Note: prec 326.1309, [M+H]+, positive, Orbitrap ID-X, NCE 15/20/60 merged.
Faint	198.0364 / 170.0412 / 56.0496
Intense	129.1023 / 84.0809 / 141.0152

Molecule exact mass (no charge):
325.1238
Seeing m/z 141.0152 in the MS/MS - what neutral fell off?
C8H15N3O2
Which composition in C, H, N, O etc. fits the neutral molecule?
C15H17F2N3O3
Can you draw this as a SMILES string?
O=C(CNC(=O)c1ccc(F)c(F)c1)NC1CCCCNC1=O
